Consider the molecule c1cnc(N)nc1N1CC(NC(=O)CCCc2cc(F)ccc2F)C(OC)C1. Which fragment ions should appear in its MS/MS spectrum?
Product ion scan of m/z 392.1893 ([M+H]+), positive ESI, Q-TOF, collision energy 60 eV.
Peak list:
intense, > 30 %: [127.0358 [C7H5F2+]; 135.0670 [C6H7N4+]; 161.0828]
moderate, 5–30 %: [94.0406; 123.0671; 144.0564; 163.0980 [C8H11N4+]; 193.1092]
Collision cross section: 191.7
